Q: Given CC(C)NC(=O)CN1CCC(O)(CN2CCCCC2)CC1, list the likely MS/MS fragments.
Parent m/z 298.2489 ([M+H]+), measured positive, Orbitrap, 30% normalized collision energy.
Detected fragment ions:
s [over 30%]: 150.1276,195.1490,197.1647,213.1597
m [5 to 30%]: 108.0807,152.1433,280.2386,298.2489
